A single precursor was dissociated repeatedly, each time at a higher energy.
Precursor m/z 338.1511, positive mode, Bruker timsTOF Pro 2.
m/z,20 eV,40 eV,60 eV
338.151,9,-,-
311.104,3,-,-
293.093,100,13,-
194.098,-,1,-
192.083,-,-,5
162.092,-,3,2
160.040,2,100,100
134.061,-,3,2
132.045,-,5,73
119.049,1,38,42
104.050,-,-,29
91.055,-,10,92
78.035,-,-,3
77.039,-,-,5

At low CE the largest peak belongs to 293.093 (C17H13N2O3+); by high CE, 160.040 (C9H6NO2+) is largest.
adduct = [M+H]+
fragments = 293.093 C17H13N2O3+; 160.040 C9H6NO2+; 132.045 C8H6NO+; 119.049 C8H7O+; 104.050 C7H6N+; 91.055 C7H7+
formula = C19H19N3O3
name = N-{[3-(ethylcarbamoyl)phenyl]methyl}-2-oxo-2,3-dihydro-1H-indole-5-carboxamide
smiles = CCNC(=O)c1cccc(CNC(=O)c2ccc3c(c2)CC(=O)N3)c1
